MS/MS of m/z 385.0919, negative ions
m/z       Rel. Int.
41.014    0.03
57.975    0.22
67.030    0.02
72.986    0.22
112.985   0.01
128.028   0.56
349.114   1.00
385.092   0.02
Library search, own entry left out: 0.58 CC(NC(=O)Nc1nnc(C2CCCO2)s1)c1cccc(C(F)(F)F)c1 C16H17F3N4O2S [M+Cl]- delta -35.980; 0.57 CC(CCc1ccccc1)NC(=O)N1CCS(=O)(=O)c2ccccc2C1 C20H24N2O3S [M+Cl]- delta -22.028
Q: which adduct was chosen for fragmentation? [M+Cl]-
What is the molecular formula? C16H19FN4O2S
Product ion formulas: 349.114 C16H18FN4O2S-
From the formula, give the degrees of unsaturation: 9
What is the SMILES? C(=O)(Nc1nnc(CC)s1)NC1(c2ccc(F)cc2)CCOCC1
Instrument: Orbitrap ID-X
Energy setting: NCE 15/20/60 merged
